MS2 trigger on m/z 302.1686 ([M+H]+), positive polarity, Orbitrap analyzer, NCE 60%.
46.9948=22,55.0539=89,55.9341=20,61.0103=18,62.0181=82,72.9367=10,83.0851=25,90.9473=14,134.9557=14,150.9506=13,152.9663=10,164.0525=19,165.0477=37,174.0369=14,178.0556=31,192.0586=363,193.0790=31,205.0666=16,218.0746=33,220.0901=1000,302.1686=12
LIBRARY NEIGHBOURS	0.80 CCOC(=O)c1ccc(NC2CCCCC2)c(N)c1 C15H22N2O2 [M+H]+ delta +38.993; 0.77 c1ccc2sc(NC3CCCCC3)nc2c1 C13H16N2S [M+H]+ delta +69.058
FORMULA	C17H23N3S
PRECURSOR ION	C17H24N3S+
FRAGMENTS	220.0901 C11H14N3S+; 218.0746 C11H12N3S+; 192.0586 C9H10N3S+; 178.0556 C9H10N2S+; 55.0539 C4H7+
SMILES	CN(c1ncnc2sc3c(c12)CCCC3)C1CCCCC1
NAME	GNF-Pf-4654
